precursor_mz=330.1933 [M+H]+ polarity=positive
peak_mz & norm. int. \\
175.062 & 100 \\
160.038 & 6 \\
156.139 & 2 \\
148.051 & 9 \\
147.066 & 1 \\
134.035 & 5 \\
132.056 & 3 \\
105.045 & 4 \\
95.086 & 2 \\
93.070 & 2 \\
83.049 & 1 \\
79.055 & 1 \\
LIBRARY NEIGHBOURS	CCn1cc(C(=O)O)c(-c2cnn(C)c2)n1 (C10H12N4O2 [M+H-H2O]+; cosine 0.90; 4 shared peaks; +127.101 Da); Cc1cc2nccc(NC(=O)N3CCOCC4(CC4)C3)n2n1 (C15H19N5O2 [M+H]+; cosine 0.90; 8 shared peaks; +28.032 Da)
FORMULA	C17H23N5O2
NAME	N-{2-methylpyrazolo[1,5-a]pyrimidin-7-yl}-3-[(oxan-4-yl)methyl]azetidine-1-carboxamide
SMILES	n1ccc(NC(=O)N2CC(CC3CCOCC3)C2)n2nc(C)cc12
INSTRUMENT	Bruker timsTOF Pro 2
COLLISION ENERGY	40 eV
CCS	190.6
